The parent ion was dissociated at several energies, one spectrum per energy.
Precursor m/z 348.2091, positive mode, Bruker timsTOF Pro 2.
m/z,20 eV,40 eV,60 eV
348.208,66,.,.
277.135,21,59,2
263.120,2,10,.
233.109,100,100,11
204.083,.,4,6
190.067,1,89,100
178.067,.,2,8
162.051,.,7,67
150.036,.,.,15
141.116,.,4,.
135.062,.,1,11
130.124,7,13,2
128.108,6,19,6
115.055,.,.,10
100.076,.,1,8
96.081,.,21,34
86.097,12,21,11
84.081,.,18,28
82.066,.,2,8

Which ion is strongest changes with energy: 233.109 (C13H14FN2O+) at the low end, 190.067 (C11H9FNO+) at the high end.
Q: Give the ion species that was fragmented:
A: [M+H]+
Q: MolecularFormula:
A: C19H26FN3O2
Q: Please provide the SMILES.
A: C(C(O)CN(C)C1CC1)N1CCC(c2noc3cc(F)ccc23)CC1
